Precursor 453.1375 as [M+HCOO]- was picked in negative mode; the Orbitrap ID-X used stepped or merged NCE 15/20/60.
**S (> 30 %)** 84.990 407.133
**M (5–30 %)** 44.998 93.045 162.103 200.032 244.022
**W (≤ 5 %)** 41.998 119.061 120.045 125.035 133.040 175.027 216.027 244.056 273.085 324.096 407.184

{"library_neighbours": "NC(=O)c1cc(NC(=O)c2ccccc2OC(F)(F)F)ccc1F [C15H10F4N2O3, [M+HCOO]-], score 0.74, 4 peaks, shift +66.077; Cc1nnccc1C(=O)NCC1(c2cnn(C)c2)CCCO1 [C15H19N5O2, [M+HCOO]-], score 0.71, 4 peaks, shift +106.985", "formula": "C19H19F3N4O3", "fragments": "407.133 C19H18F3N4O3-; 93.045 C5H5N2-; 84.990 CF3O-", "neutral_losses": "CH2O2 (formic acid from the adduct) to 407.133", "rdbe": "11", "name": "N-{2-OXO-2-[4-(PYRIDIN-2-YL)PIPERAZIN-1-YL]ETHYL}-4-(TRIFLUOROMETHOXY)BENZAMIDE", "smiles": "O=C(NCC(=O)N1CCN(c2ccccn2)CC1)c1ccc(OC(F)(F)F)cc1"}
